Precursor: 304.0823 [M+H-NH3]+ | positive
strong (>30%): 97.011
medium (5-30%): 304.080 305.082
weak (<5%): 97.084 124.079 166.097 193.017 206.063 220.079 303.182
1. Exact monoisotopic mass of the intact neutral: 320.1017
2. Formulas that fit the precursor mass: C16H20N2OS2 (-0.4 ppm), C10H19F3N2O4S (-0.6 ppm), C14H25O2PS2 (-5.6 ppm), C14H11F3N6 (+5.8 ppm); 70 CHNOPSFCl formulas within 10 ppm
3. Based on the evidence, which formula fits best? C16H20N2OS2
4. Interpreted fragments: 220.079 C12H14NOS+; 206.063 C11H12NOS+; 97.011 C5H5S+
5. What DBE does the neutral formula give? 8
6. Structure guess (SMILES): NC1CCC(C(=O)N(Cc2cccs2)Cc2cccs2)C1
7. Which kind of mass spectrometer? Bruker timsTOF Pro 2
8. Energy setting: stepped 20/40/60 eV
9. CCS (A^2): 162.6
